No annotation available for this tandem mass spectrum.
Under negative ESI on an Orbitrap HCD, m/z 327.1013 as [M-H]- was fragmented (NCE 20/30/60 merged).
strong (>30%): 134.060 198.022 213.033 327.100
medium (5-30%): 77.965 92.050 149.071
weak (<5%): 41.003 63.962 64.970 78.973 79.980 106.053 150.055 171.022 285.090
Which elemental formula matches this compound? C14H20N2O5S. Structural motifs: carboxylic acid, amide, sulfonamide, benzene ring. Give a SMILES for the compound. CC(=O)Nc1ccc(S(=O)(=O)NC(CC(C)C)C(=O)O)cc1.
